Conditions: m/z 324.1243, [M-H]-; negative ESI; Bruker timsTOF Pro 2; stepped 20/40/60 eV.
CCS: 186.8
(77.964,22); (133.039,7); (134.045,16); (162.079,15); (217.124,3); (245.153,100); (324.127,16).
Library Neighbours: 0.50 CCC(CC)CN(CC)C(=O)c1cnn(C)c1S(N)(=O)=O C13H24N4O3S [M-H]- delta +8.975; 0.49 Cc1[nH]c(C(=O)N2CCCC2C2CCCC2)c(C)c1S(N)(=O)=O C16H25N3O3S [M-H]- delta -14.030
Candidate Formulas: C12H19N7O2S (-1.6 ppm), C9H17F6N5O (-6.6 ppm), C12H24NO7P (+7.8 ppm); 46 CHNOPSFCl formulas within 10 ppm
Formula: C12H19N7O2S
Rdbe: 7
Smiles: CCn1cnc2c(NC3CCN(S(N)(=O)=O)CC3)ncnc21
Name: 4-[(9-ethyl-9H-purin-6-yl)amino]piperidine-1-sulfonamide
